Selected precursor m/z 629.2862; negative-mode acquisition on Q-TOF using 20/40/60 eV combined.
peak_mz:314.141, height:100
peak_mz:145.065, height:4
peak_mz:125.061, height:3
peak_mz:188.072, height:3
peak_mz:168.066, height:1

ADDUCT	[2M-H]-
NEUTRAL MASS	315.1471
FORMULA	C18H21NO4
SMILES	CCc1ccc2occ(C(=O)NC3CCC(C(=O)O)CC3)c2c1
NAME	4-(5-ethyl-1-benzofuran-3-amido)cyclohexane-1-carboxylic acid
